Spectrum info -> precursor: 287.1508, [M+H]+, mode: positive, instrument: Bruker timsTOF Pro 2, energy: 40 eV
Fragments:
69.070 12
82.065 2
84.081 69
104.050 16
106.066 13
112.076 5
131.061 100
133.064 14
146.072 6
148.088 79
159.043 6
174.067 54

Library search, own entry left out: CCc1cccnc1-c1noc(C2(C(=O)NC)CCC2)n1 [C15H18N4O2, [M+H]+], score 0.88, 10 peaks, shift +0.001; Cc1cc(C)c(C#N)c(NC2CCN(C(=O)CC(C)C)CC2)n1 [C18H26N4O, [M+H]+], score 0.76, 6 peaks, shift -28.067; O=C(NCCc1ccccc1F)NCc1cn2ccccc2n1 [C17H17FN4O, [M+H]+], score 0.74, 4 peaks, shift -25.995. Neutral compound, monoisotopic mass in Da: 286.1430. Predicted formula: C15H18N4O2. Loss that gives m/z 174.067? C6H11NO. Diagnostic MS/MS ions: 84.081 = tetrahydropyridinium (piperidine type). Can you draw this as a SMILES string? CCc1cccnc1-c1noc(C2(C)CCCNC2=O)n1.
